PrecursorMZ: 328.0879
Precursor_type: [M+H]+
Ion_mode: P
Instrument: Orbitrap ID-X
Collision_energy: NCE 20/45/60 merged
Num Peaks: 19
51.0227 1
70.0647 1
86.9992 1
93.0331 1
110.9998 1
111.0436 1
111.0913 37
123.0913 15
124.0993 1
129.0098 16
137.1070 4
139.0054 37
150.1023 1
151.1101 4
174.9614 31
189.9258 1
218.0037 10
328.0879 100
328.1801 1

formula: C14H18ClN3O2S
rdbe: 7
groups: sulfonamide; benzene ring; pyrazole; aryl chloride
smiles: O=S(=O)(NCCn1nc(C)c(C)c1C)c1ccc(Cl)cc1
name: [(4-chlorophenyl)sulfonyl][2-(3,4,5-trimethylpyrazolyl)ethyl]amine
